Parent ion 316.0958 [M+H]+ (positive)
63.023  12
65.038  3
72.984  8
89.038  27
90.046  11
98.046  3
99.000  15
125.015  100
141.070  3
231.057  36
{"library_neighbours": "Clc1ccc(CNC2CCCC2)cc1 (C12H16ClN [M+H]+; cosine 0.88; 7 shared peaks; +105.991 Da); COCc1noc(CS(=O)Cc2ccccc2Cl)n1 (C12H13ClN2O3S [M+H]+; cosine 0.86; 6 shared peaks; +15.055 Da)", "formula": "C15H14ClN5O", "fragments": "231.057 C14H12ClO+; 125.015 C7H6Cl+; 98.046 C2H4N5+; 90.046 C7H6+; 89.038 C7H5+; 63.023 C5H3+", "diagnostic_ions": "125.015 = chlorobenzyl", "smiles": "Clc1ccc(COc2ccc(CNc3nn[nH]n3)cc2)cc1", "instrument": "Orbitrap ID-X, MSn scans merged into one pseudo-MS2", "collision_energy": "NCE 15/20/40/60 merged"}
